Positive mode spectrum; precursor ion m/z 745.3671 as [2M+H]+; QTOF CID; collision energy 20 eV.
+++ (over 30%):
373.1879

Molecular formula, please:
C19H24N4O4
